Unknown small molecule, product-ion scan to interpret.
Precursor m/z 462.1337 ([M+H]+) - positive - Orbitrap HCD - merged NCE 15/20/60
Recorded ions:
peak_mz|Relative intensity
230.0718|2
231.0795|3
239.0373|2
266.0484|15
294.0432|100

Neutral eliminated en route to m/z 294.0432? C8H12N2O2. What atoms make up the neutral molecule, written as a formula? C24H20ClN5O3. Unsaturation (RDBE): 17. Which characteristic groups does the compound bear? amide; methoxy; pyridine; aryl chloride. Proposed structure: COc1ccc(CNC(=O)c2cc(-c3cncc(Cl)c3)cnc2-c2ccccn2)nc1OC.
